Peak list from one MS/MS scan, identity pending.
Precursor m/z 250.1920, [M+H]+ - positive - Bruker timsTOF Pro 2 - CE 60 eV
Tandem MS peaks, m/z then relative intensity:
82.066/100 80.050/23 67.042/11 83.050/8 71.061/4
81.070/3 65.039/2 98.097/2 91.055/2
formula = C14H23N3O
groups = secondary amine; piperidine
smiles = C1CCC(c2noc(CC3CCNCC3)n2)CC1
